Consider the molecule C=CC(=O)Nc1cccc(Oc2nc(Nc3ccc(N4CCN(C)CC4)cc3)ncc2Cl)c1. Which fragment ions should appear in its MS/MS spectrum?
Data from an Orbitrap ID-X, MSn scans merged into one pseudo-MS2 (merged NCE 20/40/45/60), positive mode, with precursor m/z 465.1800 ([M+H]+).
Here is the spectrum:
big peaks: m/z 55.0177 [C3H3O+], 58.0649 [C3H8N+], 70.0648 [C4H8N+], 465.1798 [C24H26ClN6O2+]
mid-size peaks: m/z 42.0337 [C2H4N+], 72.0805 [C4H10N+], 110.0599 [C6H8NO+], 118.0649 [C8H8N+], 234.0306 [C13H4N3O2+], 244.0276 [C12H7ClN3O+], 309.0546 [C16H10ClN4O+], 352.0961 [C18H15ClN5O+], 353.1039 [C21H13N4O2+], 354.1117 [C18H17ClN5O+], 380.0911 [C19H15ClN5O2+], 410.1617
